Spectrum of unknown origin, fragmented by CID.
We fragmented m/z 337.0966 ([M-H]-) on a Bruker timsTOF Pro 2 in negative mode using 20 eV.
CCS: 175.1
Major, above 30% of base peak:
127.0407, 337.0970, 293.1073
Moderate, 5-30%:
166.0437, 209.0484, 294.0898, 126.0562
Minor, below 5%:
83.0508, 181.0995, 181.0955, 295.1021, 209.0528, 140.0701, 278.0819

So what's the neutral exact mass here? 338.1033
Composition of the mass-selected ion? C16H18ClN2O4-
Product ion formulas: 294.0898 C15H17ClNO3-; 293.1073 C15H18ClN2O2-; 209.0484 C10H10ClN2O-; 166.0437 C9H9ClN-; 127.0407 C6H7O3-; 126.0562 C6H8NO2-; 83.0508 C5H7O-
Label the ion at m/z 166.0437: C9H9ClN-
List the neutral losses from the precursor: CHNO (isocyanic acid) to 294.0898, CO2 (carbon dioxide) to 293.1073
Give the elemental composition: C16H19ClN2O4
Sum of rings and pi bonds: 8
Key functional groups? carboxylic acid; amide; lactam; benzene ring; piperazine; aryl chloride
Compound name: 4-[2-(2-chlorophenyl)-3-oxopiperazin-1-yl]-2,2-dimethyl-4-oxobutanoic acid
Can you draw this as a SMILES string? C1(=O)NCCN(C(=O)CC(C)(C)C(=O)O)C1c1ccccc1Cl
